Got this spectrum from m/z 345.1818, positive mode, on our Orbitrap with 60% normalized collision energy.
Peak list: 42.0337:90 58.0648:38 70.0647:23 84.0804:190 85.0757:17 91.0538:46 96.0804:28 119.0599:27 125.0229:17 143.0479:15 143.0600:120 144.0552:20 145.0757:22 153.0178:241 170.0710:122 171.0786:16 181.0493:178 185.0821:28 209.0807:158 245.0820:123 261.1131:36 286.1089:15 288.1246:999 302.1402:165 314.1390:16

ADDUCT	[M+H]+
FRAGMENTS	302.1402 C18H16N5+; 288.1246 C17H14N5+; 245.0820 C15H9N4+; 84.0804 C5H10N+; 42.0337 C2H4N+
FORMULA	C20H20N6
RDBE	14
SMILES	CN1CCN(c2nc3ccccc3c3nc(-c4ccccc4)nn23)CC1
